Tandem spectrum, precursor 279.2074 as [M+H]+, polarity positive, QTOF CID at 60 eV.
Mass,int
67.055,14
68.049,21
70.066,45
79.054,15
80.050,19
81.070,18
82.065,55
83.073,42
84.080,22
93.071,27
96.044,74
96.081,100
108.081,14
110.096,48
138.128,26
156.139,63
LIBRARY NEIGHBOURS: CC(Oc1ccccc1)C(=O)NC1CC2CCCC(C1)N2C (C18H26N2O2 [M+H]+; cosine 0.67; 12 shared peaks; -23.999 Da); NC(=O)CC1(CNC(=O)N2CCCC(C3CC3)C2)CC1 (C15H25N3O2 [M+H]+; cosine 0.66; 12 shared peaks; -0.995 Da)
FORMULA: C16H26N2O2
DIAGNOSTIC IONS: 84.080 = tetrahydropyridinium (piperidine type)
SMILES: CCc1noc(C)c1CN1CCCC2(CCCCO2)C1
NAME: 8-[(3-ethyl-5-methyl-1,2-oxazol-4-yl)methyl]-1-oxa-8-azaspiro[5.5]undecane
